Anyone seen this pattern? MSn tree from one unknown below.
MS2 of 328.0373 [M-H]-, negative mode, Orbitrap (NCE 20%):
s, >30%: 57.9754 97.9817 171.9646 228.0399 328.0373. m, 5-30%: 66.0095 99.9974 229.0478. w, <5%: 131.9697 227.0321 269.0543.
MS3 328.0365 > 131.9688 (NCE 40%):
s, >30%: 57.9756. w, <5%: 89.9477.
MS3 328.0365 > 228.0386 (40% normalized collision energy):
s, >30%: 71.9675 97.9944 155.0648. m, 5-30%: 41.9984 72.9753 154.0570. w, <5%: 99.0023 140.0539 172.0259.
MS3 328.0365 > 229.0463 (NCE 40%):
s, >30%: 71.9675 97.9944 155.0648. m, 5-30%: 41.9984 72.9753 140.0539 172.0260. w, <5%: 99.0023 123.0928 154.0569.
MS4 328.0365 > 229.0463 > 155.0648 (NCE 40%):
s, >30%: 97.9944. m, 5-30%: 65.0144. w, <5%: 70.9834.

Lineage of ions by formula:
C11H14N5OS3- -(C9H12N2OS)-> C2H2N3S2-
C11H14N5OS3- -(C2HN3S)-> C9H13N2OS2- -(C2H2OS)-> C7H11N2S-
Question: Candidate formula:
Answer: C11H15N5OS3
Question: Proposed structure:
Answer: CC(C)(C)c1csc(NC(=O)CSc2nnc(N)s2)n1
